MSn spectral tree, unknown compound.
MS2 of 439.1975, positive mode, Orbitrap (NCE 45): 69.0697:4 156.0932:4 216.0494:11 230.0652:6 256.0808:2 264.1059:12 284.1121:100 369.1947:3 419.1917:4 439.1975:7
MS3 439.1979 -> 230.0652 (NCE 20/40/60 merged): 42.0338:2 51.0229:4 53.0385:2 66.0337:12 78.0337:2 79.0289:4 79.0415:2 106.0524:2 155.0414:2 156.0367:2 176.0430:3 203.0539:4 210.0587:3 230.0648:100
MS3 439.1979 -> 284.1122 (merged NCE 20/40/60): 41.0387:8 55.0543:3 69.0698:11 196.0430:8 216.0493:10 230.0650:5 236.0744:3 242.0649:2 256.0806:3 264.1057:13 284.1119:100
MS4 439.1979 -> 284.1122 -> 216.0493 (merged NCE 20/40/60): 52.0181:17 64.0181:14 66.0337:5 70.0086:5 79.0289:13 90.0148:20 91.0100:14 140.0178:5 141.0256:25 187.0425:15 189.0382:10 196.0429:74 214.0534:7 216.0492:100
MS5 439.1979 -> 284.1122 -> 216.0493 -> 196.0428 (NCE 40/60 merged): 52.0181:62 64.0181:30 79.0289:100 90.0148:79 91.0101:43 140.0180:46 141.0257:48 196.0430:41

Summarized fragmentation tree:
C19H23F4N8+ -(C11H16FN3)-> C8H7F3N5+
C19H23F4N8+ -(C7H10FN3)-> C12H13F3N5+ -(C5H8)-> C7H5F3N5+ -(FH)-> C7H4F2N5+
Adduct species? [M+H]+
Elemental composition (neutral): C19H22F4N8
Translate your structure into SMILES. CCc1ncnc(N(C)CC2CCN(c3ccc4nnc(C(F)(F)F)n4n3)CC2)c1F
